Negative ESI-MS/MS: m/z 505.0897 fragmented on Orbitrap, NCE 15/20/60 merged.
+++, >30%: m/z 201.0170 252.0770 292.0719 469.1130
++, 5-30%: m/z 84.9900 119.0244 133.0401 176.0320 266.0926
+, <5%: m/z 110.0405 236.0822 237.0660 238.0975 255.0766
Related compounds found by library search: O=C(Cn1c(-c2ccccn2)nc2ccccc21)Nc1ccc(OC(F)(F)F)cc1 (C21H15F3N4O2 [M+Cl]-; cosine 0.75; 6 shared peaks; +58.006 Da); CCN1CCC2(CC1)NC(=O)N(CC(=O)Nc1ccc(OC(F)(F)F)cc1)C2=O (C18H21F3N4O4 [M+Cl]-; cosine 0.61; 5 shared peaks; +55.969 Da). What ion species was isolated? [M+Cl]-. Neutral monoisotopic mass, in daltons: 470.1202. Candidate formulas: C23H17F3N4O4 (+0.2 ppm), C14H20F2N6O10 (-1.3 ppm), C15H25Cl2FN8O2S (+4.4 ppm); 199 CHNOPSFCl formulas within 5 ppm. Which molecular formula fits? C23H17F3N4O4. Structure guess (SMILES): O=C(Cn1c(=O)n(Cc2ccccc2)c(=O)c2ncccc21)Nc1ccc(OC(F)(F)F)cc1.
